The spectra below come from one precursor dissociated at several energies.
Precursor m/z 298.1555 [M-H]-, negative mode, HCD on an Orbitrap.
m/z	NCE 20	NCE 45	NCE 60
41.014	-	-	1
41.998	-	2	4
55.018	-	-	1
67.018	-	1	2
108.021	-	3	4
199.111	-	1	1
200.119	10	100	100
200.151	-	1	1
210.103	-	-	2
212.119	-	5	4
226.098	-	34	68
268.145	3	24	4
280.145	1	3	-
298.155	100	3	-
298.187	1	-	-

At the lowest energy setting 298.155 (C17H20N3O2-) is the base peak; at the highest, 200.119 (C12H14N3-) is.
What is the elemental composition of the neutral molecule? C17H21N3O2
Structure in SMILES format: Cc1cc(C)c(-c2cc(NC(=O)C3CCOC3)n[nH]2)cc1C
